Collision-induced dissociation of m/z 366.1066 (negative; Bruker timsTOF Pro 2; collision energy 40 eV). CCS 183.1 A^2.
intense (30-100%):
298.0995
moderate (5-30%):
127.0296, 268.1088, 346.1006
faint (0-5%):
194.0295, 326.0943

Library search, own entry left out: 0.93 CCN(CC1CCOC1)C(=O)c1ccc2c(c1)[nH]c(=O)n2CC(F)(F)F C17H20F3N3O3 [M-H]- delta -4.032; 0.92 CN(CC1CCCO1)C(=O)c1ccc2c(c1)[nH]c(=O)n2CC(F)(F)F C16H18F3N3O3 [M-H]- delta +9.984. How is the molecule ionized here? [M-H]-. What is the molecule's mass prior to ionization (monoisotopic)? 367.1144. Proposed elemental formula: C17H16F3N3O3. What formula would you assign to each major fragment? 346.1006 C17H14F2N3O3-, 298.0995 C16H13FN3O2-, 127.0296 C8H3N2-. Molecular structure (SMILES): CCN(Cc1ccoc1)C(=O)c1ccc2[nH]c(=O)n(CC(F)(F)F)c2c1.
